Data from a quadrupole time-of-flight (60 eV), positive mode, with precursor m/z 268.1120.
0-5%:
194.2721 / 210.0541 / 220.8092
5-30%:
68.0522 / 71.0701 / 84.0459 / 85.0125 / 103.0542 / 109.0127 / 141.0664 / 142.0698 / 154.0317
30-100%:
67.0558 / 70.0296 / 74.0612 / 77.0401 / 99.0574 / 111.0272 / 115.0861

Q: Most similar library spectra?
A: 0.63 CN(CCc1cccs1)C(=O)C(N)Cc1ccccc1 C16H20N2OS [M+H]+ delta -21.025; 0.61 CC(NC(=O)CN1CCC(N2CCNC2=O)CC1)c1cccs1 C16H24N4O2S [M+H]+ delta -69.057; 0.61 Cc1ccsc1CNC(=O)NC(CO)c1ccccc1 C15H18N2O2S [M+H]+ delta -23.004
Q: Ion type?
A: [M+H]+
Q: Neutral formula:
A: C12H17N3O2S
Q: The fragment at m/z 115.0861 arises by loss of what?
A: C7H7NOS
Q: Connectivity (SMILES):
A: CC(=O)NC1CN(C(=O)NCCc2ccsc2)C1
Q: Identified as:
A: 3-acetamido-N-[2-(thiophen-3-yl)ethyl]azetidine-1-carboxamide
